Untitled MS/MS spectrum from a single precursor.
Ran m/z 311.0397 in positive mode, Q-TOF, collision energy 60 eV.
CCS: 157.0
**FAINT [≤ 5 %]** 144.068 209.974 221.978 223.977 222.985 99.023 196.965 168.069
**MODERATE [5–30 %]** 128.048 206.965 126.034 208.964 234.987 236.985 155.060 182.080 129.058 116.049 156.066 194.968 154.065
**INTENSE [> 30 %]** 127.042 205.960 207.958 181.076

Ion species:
[M+H]+
Neutral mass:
310.0317
Precursor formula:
C13H16BrN2O2+
What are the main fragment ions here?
234.987 C10H8BrN2+; 205.960 C9H5BrN+; 181.076 C12H9N2+; 127.042 C9H5N+; 126.034 C9H4N+
Which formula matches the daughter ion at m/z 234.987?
C10H8BrN2+
What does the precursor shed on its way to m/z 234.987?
C3H8O2
What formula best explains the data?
C13H15BrN2O2
Degree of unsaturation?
7
Does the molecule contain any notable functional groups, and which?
alcohol; methoxy; aniline nitrogen; benzene ring; pyridine; aryl bromide
Putative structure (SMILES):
COCC(O)CNc1ccc2cccc(Br)c2n1
